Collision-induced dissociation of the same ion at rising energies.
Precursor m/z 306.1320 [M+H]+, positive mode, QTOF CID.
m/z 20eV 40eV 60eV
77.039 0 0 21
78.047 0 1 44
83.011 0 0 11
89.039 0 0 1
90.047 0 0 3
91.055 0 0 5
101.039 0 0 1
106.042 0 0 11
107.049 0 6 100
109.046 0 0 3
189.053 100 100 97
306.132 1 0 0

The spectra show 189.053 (C9H8F3O+) as the strongest signal at low energy, with 107.049 (C7H7O+) taking its place at high energy.
Question: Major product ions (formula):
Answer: 189.053 C9H8F3O+, 107.049 C7H7O+, 106.042 C7H6O+, 83.011 C2H2F3+, 78.047 C6H6+, 77.039 C6H5+
Question: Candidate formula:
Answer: C14H18F3NO3
Question: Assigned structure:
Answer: CN(Cc1ccc(OCC(F)(F)F)cc1)C1COCC1O
